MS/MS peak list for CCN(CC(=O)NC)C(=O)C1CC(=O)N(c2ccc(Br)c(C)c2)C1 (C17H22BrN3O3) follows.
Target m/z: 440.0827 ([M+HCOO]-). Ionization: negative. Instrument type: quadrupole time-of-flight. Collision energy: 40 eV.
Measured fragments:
{78.9198, 0.198} {111.0326, 0.149} {115.0887, 0.475} {122.0625, 0.030} {123.0334, 0.052} {140.0716, 0.679} {152.0729, 0.456} {167.0821, 0.049} {183.9765, 0.440} {277.9825, 1.000} {278.9906, 0.021} {279.9966, 0.085}
